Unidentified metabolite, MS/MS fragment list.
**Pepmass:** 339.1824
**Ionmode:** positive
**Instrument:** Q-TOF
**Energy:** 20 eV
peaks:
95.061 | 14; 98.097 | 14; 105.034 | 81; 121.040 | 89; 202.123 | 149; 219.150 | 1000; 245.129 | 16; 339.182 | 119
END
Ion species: [M+H]+. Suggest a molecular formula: C19H22N4O2. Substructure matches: amide; urea; benzene ring; pyridine; piperidine. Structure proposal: c1ccncc1NC(=O)N1CCCCC1CNC(=O)c1ccccc1.
